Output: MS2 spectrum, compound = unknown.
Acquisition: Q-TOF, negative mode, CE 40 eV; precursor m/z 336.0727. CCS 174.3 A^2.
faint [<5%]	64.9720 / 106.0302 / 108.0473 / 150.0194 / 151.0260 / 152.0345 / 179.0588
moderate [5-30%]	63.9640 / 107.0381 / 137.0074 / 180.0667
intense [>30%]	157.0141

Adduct [M-H]- -> M = 336.0727 + 1.0073 = 337.0800 Da
Mass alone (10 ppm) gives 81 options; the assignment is C13H17F2NO5S, error +1.3 ppm, RDBE 5.
Explaining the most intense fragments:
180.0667 C9H10NO3-, loss of C4H6F2O2S
157.0141 C4H7F2O2S-, loss of C9H9NO3
137.0074 C4H6FO2S-, loss of C9H10FNO3
107.0381 C6H5NO-, loss of C7H11F2O4S
63.9640 O2S-, loss of C13H16F2NO3
Cleavage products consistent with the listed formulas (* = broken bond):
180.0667 *Nc1ccc(C(=O)OCC)cc1O
157.0141 *S(=O)(=O)CCC(C)(F)F
107.0381 *Nc1ccc(*)cc1O
Verdict: CCOC(=O)c1ccc(NS(=O)(=O)CCC(C)(F)F)c(O)c1 (formula C13H17F2NO5S).
